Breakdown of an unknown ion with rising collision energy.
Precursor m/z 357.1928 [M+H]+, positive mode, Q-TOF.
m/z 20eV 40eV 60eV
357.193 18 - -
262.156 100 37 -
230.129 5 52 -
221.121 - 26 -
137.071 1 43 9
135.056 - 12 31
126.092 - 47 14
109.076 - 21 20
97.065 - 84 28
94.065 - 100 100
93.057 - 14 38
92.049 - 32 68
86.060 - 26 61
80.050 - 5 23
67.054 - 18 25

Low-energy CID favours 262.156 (C14H20N3O2+), whereas high-energy CID favours 94.065 (C6H8N+).
Fragments	262.156 C14H20N3O2+; 230.129 C13H16N3O+; 137.071 C7H9N2O+; 135.056 C7H7N2O+; 126.092 C7H12NO+; 109.076 C6H9N2+; 97.065 C6H9O+; 94.065 C6H8N+
Formula	C19H24N4O3
Smiles	COC1CC(COc2cccnc2)N(CC(=O)NCc2cccnc2)C1
